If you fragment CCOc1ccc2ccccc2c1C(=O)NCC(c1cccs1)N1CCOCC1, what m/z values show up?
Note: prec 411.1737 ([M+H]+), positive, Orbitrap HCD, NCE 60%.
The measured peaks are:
135.0438 / 3
143.0489 / 3 (C10H7O+)
169.0650 / 3 (C12H9O+)
171.0438 / 100 (C11H7O2+)
171.0797 / 3
181.0646 / 15 (C13H9O+)
199.0750 / 26 (C13H11O2+)
